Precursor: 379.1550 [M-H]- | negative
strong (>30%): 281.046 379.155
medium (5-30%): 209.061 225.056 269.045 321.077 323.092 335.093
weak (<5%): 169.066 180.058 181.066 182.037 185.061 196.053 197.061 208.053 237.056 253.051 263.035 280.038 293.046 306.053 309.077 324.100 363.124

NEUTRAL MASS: 380.1624
FORMULA: C23H24O5
CLASS: Organoheterocyclic compounds > Benzopyrans
NP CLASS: Shikimates and Phenylpropanoids; Xanthones; Plant xanthones
GROUPS: phenol, benzene ring, prenyl
SMILES: CC(C)=CCc1c(O)c(CC=C(C)C)c2oc3c(O)cccc3c(=O)c2c1O
NAME: 8-Desoxygartanin
INSTRUMENT: Orbitrap ID-X, MSn scans merged into one pseudo-MS2
COLLISION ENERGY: NCE 20/40/60 merged
